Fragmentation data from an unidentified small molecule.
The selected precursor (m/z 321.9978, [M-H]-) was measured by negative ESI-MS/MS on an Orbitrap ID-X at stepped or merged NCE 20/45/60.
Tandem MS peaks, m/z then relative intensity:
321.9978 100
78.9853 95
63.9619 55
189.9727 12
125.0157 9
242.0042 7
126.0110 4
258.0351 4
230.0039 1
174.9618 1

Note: [M-H]- assumed; M = 321.9978 + 1.0073 = 323.0051 Da.
Elemental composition C11H14ClNO4S2 (-0.6 ppm, RDBE 5), picked from 43 formulas within 5 ppm.
Observed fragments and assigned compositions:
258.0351 C11H13ClNO2S-, loss of sulfur dioxide (O2S)
242.0042 C10H9ClNO2S-, loss of CH4O2S
189.9727 C6H5ClNO2S-, loss of C5H8O2S
78.9853 CH3O2S-, loss of C10H10ClNO2S
63.9619 O2S-, loss of C11H13ClNO2S
Substructures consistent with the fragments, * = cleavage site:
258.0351 *CCC(C)(C*)NS(=O)(=O)c1ccc(Cl)cc1
189.9727 *NS(=O)(=O)c1ccc(Cl)cc1
Structure: c1cc(Cl)ccc1S(=O)(=O)NC1(C)CCS(=O)(=O)C1 (C11H14ClNO4S2).
Isomeric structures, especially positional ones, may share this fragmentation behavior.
